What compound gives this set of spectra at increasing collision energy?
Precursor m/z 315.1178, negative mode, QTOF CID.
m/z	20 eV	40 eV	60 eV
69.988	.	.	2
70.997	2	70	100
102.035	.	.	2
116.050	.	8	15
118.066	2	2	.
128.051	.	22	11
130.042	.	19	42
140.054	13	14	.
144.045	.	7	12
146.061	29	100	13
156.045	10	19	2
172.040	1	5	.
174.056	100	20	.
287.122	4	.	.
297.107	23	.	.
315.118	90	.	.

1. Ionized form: [M-H]-
2. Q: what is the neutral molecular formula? C17H20N2O2S
3. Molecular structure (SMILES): CCCc1nc(C)c(C(=O)NC2c3ccccc3CC2O)s1
